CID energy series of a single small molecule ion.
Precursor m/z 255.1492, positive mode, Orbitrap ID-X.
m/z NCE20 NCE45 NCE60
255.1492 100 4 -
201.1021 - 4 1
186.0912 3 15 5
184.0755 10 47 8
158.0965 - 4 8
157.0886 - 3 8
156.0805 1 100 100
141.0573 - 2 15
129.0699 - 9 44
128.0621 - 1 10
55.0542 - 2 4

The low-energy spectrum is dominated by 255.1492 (C16H19N2O+), the high-energy spectrum by 156.0805 (C11H10N+).
adduct	[M+H]+
fragments	186.0912 C12H12NO+; 184.0755 C12H10NO+; 156.0805 C11H10N+; 141.0573 C10H7N+
formula	C16H18N2O
smiles	Cc1ccc2nc(C)c(C(=O)NCC3CC3)cc2c1
